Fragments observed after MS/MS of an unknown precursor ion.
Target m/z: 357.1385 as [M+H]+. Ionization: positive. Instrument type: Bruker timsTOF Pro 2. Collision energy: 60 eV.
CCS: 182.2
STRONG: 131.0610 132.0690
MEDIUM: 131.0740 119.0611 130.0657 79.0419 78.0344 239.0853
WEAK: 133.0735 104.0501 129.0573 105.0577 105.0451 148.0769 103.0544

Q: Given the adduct [M+H]+, what is the neutral mass? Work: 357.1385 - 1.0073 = 356.1312 Da.
Taking C18H20N4O2S from the 84 candidates at 10 ppm (+1.5 ppm error, RDBE 11).
How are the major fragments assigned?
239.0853 C11H15N2O2S+, loss of C7H6N2
132.0690 C8H8N2+, loss of C10H13N2O2S
131.0740 C9H9N+, loss of C9H12N3O2S
131.0610 C8H7N2+, loss of C10H14N2O2S
130.0657 C9H8N+, loss of C9H13N3O2S
119.0611 C7H7N2+, loss of C11H14N2O2S
Putative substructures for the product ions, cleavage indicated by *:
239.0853 *CN1CCc2ccc(S(=O)(=O)NCC)cc21
132.0690 *Cc1cnc2ccccn12
131.0740 *CN1CCc2ccc(*)cc21
131.0610 *Cc1cnc2ccccn12
Best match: CCNS(=O)(=O)c1ccc2c(c1)N(Cc1cnc3ccccn13)CC2 [C18H20N4O2S]
